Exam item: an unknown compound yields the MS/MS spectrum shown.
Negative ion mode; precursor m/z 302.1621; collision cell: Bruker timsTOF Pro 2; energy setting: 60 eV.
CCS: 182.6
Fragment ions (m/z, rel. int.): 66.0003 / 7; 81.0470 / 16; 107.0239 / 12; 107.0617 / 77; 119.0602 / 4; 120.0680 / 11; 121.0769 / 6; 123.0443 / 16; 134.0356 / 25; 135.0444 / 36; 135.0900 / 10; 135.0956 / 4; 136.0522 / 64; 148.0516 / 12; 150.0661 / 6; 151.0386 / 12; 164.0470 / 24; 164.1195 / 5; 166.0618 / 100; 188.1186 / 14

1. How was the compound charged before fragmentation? [M-H]-
2. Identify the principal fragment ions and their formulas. 166.0618 C7H8N3O2-; 136.0522 C6H6N3O-; 107.0617 C6H7N2-
3. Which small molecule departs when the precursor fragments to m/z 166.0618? C8H12N2
4. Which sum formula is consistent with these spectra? C15H21N5O2
5. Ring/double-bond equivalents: 8
6. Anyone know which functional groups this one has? methoxy, piperidine, pyrazole, pyrimidine
7. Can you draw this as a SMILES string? COCc1nc(O)cc(N2CCC(c3c[nH]nc3C)CC2)n1
